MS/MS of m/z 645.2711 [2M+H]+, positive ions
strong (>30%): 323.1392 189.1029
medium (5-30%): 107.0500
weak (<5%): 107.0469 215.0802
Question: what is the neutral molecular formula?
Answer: C19H18N2O3
Question: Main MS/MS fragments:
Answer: 323.1392 C19H19N2O3+; 189.1029 C11H13N2O+; 107.0500 C7H7O+
Question: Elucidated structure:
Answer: Cc1coc(-c2ccc(C)c(NC(=O)Cc3cccc(O)c3)c2)n1
Question: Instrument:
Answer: Bruker timsTOF Pro 2
Question: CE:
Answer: 60 eV
Question: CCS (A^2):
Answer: 235.7
